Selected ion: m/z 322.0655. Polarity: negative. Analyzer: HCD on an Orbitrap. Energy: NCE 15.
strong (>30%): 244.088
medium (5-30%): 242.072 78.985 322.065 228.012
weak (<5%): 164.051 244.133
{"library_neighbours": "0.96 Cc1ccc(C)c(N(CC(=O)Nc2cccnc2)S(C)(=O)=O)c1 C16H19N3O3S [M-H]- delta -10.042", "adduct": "[M-H]-", "formula": "C14H14FN3O3S", "groups": "amide; aniline nitrogen; sulfonamide; benzene ring; pyridine; aryl fluoride", "name": "2-[3-fluoro(methylsulfonyl)anilino]-N-(3-pyridinyl)acetamide", "smiles": "CS(=O)(=O)N(CC(=O)Nc1cccnc1)c1cccc(F)c1"}
